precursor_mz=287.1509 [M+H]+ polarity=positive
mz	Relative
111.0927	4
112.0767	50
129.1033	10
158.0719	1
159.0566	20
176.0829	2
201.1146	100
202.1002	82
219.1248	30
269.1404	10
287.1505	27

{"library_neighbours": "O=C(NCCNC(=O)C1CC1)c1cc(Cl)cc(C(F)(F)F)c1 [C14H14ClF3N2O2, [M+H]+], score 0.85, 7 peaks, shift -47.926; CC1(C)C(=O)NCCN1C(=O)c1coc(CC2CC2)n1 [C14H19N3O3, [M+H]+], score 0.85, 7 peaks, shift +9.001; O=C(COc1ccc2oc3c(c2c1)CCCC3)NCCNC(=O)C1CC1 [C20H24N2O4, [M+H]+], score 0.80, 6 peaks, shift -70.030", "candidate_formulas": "C8H18N10S (-0.1 ppm), C15H18N4O2 (+2.3 ppm), C13H23N2O3P (-3.5 ppm), C14H22O6 (+6.9 ppm); 23 CHNOPSFCl formulas within 10 ppm", "formula": "C15H18N4O2", "groups": "amide, benzene ring, pyrazole", "smiles": "Cc1ccc2[nH]nc(C(=O)NCCNC(=O)C3CC3)c2c1", "instrument": "Bruker timsTOF Pro 2", "collision_energy": "20 eV", "ccs": "169.9"}
